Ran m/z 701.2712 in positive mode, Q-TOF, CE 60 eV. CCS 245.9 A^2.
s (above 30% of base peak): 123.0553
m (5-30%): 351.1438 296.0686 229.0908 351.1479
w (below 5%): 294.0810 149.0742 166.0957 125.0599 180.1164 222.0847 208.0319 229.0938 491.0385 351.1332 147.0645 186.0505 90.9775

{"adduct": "[2M+H]+", "formula": "C17H20ClFN4O", "smiles": "Cc1[nH]nc(C(=O)N2CCN(c3ccc(Cl)c(F)c3)CC2C)c1C"}
